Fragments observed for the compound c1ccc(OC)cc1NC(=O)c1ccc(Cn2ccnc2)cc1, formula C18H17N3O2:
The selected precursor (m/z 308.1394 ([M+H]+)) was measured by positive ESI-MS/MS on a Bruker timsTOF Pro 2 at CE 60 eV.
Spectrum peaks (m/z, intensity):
peak|MZ|Relative intensity
1|210.0919|3
2|196.0759|11
3|182.0604|4
4|180.0810|15
5|178.0650|3
6|169.0883|11
7|168.0808|19
8|167.0732|7
9|154.0661|10
10|153.0695|4
11|152.0625|5
12|118.0415|15
13|90.0468|100
14|89.0391|40
